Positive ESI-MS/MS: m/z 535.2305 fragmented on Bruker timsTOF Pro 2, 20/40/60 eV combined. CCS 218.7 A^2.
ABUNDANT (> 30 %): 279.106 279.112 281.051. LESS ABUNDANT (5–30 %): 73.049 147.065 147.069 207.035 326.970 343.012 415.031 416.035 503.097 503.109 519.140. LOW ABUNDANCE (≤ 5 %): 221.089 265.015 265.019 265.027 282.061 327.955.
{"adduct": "[2M+Na]+", "formula": "C15H16N2O2", "smiles": "Cc1ccccc1CNC(=O)c1ccn(C)c(=O)c1", "name": "1-methyl-N-[(2-methylphenyl)methyl]-2-oxo-1,2-dihydropyridine-4-carboxamide"}
